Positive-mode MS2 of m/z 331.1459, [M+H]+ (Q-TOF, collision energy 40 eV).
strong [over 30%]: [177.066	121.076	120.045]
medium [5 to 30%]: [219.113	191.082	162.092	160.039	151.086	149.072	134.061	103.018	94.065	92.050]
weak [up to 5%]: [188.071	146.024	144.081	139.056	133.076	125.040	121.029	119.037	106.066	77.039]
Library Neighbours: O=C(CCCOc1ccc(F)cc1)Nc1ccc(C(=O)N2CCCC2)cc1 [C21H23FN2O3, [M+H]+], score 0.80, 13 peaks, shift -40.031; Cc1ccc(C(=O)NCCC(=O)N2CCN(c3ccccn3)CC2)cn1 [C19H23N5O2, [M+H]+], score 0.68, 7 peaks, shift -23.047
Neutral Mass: 330.1380
Formula: C18H19FN2O3
Diagnostic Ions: 77.039 = phenyl
Smiles: CNC(=O)c1ccc(NC(=O)CCCOc2ccccc2F)cc1
